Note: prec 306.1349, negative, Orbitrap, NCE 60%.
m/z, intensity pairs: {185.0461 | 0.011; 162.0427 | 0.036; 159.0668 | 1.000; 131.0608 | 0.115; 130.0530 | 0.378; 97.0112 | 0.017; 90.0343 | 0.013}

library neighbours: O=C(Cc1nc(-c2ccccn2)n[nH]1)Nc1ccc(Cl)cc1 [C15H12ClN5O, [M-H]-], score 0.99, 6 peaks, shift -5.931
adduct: [M-H]-
neutral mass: 307.1433
candidate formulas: C16H21NO5 (+0.7 ppm), C14H23F2NO2S (+1.4 ppm), C17H17N5O (-3.7 ppm), C10H22N5O4P (+4.0 ppm), C11H21F4NO4 (+4.9 ppm); 12 CHNOPSFCl formulas within 5 ppm
formula: C17H17N5O
rdbe: 12
groups: amide, benzene ring, pyridine
smiles: Cc1cc(C)cc(NC(=O)Cc2nc(-c3ccccn3)n[nH]2)c1
name: N~1~-(3,5-DIMETHYLPHENYL)-2-[3-(2-PYRIDYL)-1H-1,2,4-TRIAZOL-5-YL]ACETAMIDE
